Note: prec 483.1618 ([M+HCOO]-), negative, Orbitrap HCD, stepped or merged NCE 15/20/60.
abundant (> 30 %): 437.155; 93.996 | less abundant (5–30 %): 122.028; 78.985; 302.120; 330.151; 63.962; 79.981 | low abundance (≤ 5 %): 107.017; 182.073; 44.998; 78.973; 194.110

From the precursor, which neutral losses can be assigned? CH2O2 (formic acid from the adduct) to 437.155. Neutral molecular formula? C21H30N2O4S2. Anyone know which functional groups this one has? sulfonamide; benzene ring. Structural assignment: CC(CNS(=O)(=O)C(C)C)c1ccc(-c2ccc(CCNS(C)(=O)=O)cc2)cc1. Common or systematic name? Mibampator.
